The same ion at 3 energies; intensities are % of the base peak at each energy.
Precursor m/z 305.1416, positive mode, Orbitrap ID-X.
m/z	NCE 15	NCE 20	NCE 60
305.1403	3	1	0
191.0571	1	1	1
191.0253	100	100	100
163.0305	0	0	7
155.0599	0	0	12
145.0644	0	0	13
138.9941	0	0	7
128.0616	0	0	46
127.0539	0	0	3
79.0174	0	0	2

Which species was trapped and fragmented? [M+H]+
Fragment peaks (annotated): 191.0253 C11H8ClO+, 145.0644 C10H9O+, 128.0616 C10H8+
Identify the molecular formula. C17H21ClN2O
SMILES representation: Clc1cccc(-c2ccc(CNCC3CCNCC3)o2)c1
